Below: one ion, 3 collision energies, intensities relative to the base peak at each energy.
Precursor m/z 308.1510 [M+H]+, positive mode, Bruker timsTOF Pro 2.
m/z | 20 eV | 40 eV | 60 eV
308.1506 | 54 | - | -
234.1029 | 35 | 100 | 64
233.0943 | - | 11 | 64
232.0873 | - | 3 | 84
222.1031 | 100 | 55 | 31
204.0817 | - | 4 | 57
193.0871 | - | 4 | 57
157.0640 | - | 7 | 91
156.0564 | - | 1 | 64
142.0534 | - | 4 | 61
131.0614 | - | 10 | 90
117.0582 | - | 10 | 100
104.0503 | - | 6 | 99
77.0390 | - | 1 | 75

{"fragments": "234.1029 C15H12N3+; 232.0873 C15H10N3+; 222.1031 C14H12N3+; 156.0564 C9H6N3+; 142.0534 C9H6N2+; 77.0390 C6H5+", "formula": "C17H17N5O", "smiles": "CNC(=O)NCc1cn(-c2ccccc2)nc1-c1ccncc1"}
